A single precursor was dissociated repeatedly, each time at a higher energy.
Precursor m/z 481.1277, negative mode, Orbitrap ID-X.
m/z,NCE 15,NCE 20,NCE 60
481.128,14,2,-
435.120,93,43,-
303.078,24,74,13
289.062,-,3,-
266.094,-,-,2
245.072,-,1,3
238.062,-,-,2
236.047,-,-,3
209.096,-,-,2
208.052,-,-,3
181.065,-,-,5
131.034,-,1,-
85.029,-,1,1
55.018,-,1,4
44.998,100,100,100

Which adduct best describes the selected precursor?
[M+HCOO]-
Peak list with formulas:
435.120 C22H24ClO7-, 303.078 C17H16ClO3-
Elemental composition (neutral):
C22H25ClO7
Putative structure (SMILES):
CCOc1ccc(Cc2cc(C34OCC(CO)(O3)C(O)C(O)C4O)ccc2Cl)cc1
Library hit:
Ertugliflozin
